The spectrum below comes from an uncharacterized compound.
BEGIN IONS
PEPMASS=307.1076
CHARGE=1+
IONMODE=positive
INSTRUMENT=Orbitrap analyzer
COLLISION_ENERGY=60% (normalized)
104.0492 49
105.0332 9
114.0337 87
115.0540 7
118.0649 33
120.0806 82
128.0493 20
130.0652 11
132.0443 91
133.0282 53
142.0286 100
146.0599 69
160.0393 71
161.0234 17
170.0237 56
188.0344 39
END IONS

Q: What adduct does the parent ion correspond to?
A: [M+H]+
Q: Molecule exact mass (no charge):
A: 306.1004
Q: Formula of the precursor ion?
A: C18H15N2O3+
Q: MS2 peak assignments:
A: 142.0286 C9H4NO+, 132.0443 C8H6NO+, 114.0337 C8H4N+
Q: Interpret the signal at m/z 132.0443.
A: C8H6NO+
Q: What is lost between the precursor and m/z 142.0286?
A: C9H11NO2
Q: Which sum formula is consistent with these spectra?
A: C18H14N2O3
Q: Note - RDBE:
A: 13
Q: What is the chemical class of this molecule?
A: Hydroxycinnamic acids and derivatives
Q: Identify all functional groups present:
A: amide; phenol; nitrile; benzene ring
Q: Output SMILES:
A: c1cccc2c1N(C(=O)C(C#N)=Cc1ccc(O)c(O)c1)CC2
Q: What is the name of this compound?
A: Tyrphostin AG 528
